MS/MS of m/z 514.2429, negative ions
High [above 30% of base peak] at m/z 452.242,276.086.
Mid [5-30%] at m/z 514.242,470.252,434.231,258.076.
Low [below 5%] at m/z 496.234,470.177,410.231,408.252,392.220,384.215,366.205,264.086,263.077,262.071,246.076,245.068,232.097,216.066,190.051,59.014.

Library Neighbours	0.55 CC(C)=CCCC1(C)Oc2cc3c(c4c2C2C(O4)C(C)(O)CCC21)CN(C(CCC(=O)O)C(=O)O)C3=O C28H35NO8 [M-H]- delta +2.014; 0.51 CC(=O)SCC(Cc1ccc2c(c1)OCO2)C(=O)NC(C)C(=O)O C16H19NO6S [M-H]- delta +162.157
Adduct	[M-H]-
Candidate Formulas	C22H38N5O7P (-1.4 ppm), C28H37NO8 (-3.4 ppm), C21H37N7O6S (-4.7 ppm); 104 CHNOPSFCl formulas within 5 ppm
Formula	C28H37NO8
Neutral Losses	CO2 (carbon dioxide) to 470.252
Smiles	CC(C)=CCCC(C)=CCCC1(C)Oc2c(c(O)cc3c2CN(C(CCC(=O)O)C(=O)O)C3=O)CC1O
Instrument	Orbitrap ID-X
Collision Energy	NCE 30%
